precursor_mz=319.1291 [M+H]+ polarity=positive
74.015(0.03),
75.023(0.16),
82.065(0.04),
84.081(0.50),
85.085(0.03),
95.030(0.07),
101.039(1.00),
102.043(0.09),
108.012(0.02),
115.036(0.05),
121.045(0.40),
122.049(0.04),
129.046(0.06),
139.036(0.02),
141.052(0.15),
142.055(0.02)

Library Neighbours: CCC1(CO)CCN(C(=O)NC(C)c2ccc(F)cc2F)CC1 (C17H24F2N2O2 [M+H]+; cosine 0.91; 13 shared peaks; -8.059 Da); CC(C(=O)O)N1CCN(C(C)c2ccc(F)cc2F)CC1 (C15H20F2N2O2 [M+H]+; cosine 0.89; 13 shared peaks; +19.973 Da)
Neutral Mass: 318.1214
Candidate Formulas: C14H20F2N2O2S (+1.5 ppm), C13H19FN2O6 (-2.8 ppm), C12H22F3O4P (+3.3 ppm), C13H25ClF2O2S (-4.3 ppm); 58 CHNOPSFCl formulas within 10 ppm
Formula: C14H20F2N2O2S
Fragments: 141.052 C8H7F2+; 84.081 C5H10N+; 75.023 C6H3+
Name: [1-(3,5-difluorophenyl)ethyl]({[(2R)-1-methanesulfonylpyrrolidin-2-yl]methyl})amine
Smiles: CC(NCC1CCCN1S(C)(=O)=O)c1cc(F)cc(F)c1
Instrument: Bruker timsTOF Pro 2
Collision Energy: 60 eV
Ccs: 168.7
